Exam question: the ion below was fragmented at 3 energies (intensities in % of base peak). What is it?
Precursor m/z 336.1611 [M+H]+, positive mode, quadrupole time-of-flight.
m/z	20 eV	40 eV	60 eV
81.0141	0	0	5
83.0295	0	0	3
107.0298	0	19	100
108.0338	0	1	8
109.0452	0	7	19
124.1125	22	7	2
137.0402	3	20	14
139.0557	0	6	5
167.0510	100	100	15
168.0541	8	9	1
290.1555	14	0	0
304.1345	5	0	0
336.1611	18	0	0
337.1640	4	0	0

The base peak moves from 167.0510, C9H8FO2+, at the lowest energy to 107.0298, C7H4F+, at the highest.
Fragment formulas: 290.1555 C17H21FNO2+, 167.0510 C9H8FO2+, 137.0402 C8H6FO+, 124.1125 C8H14N+, 109.0452 C7H6F+, 107.0298 C7H4F+. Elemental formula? C18H22FNO4. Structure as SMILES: COCc1cc(C(=O)N2C(C(=O)O)CC3CCCCC32)ccc1F.
